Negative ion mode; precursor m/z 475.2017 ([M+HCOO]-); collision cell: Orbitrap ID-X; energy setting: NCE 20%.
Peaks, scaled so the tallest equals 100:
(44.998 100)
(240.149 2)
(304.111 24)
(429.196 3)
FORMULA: C22H30N4O3S
FRAGMENTS: 429.196 C22H29N4O3S-; 304.111 C15H18N3O2S-
NEUTRAL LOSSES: CH2O2 (formic acid from the adduct) to 429.196
SMILES: CC1=C(c2ccccc2)S(=O)(=O)N=C1N1CCCN(C(=O)NC2CCCCC2)CC1
NAME: N-CYCLOHEXYL-4-(4-METHYL-1,1-DIOXIDO-5-PHENYL-3-ISOTHIAZOLYL)-1,4-DIAZEPANE-1-CARBOXAMIDE
